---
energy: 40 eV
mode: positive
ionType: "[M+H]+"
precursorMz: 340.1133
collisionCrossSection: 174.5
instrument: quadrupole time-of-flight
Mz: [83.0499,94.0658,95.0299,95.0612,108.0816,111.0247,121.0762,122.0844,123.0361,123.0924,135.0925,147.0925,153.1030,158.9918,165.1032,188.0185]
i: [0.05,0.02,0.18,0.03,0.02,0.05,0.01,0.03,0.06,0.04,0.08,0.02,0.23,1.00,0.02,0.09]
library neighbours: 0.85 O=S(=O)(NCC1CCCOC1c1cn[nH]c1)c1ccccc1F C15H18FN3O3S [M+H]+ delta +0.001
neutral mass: 339.1053
candidate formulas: C15H18FN3O3S (+2.2 ppm), C12H22ClF4NOS (+4.0 ppm), C10H22ClF3N3O2P (-8.9 ppm); 75 CHNOPSFCl formulas within 10 ppm
formula: C15H18FN3O3S
fragments: 188.0185 C7H7FNO2S+; 158.9918 C6H4FO2S+; 95.0299 C6H4F+; 83.0499 C5H7O+
groups: sulfonamide, benzene ring, pyrazole, aryl fluoride
smiles: Cn1cc(C2OCCC2CNS(=O)(=O)c2ccccc2F)cn1
